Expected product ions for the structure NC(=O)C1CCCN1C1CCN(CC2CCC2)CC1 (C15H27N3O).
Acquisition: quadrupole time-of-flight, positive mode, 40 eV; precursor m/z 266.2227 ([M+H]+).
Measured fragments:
152.1440	100
124.1126	78
84.0808	47
98.0967	19
69.0699	12
